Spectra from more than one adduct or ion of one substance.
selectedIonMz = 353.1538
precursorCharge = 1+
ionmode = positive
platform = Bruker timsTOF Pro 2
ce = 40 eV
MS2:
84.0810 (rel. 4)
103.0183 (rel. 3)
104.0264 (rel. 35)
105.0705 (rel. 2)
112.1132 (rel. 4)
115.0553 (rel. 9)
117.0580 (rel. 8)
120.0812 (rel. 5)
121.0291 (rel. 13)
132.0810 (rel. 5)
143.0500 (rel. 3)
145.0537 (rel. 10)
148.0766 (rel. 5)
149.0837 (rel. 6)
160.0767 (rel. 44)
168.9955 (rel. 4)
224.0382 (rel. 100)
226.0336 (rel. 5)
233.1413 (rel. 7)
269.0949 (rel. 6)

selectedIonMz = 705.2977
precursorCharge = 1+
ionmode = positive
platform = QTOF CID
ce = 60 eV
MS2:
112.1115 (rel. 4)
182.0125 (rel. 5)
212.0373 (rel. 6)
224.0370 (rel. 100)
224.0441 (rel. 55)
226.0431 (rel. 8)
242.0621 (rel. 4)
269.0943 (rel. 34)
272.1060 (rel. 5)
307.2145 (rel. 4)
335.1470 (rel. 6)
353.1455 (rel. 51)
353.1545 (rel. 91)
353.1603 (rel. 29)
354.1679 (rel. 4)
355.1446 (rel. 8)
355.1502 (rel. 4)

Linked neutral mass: 352.1465 from 353.1538 as [M+H]+, 352.1452 from 705.2977 as [2M+H]+
Which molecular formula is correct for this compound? C17H24N2O4S. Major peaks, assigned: from the [M+H]+ precursor, 224.0382 C10H10NO3S+, 160.0767 C10H10NO+, 145.0537 C9H7NO+, 121.0291 C7H5O2+, 104.0264 C7H4O+. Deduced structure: CCN(CC1CCCO1)C(=O)c1ccc(S(=O)(=O)NC2CC2)cc1.
